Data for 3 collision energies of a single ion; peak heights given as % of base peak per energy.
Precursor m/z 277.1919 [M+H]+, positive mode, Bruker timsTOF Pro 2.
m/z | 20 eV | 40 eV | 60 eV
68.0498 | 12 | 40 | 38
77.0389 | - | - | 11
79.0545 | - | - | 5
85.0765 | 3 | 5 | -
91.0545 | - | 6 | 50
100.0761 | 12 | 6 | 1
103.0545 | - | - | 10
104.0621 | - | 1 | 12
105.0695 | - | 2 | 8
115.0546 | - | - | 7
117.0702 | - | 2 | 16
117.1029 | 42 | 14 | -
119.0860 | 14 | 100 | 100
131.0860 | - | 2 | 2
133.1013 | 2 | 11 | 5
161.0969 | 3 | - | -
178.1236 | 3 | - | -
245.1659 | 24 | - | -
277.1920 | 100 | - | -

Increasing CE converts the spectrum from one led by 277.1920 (C16H25N2O2+) to one led by 119.0860 (C9H11+).
FRAGMENTS: 245.1659 C15H21N2O+, 133.1013 C10H13+, 119.0860 C9H11+, 117.1029 C5H13N2O+, 117.0702 C9H9+, 104.0621 C8H8+, 103.0545 C8H7+, 100.0761 C5H10NO+
FORMULA: C16H24N2O2
SMILES: Cc1cc(C)ccc1CCC(=O)NC1CNCC1OC
